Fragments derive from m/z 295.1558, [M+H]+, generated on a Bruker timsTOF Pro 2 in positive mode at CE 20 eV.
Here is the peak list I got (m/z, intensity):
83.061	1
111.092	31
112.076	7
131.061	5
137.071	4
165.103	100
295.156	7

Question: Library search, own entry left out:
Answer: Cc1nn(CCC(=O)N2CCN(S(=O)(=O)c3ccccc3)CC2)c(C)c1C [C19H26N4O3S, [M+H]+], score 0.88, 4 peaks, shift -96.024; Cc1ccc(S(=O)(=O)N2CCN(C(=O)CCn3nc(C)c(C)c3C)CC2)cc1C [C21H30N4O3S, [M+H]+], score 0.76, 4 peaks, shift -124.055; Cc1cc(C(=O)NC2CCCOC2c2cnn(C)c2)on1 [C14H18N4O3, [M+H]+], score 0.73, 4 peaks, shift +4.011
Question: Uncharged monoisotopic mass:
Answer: 294.1481
Question: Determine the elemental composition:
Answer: C17H18N4O
Question: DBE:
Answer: 11
Question: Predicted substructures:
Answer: aniline nitrogen, nitrile, benzene ring
Question: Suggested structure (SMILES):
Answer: N#Cc1ccccc1N1CC(c2nc(C3CCCC3)no2)C1
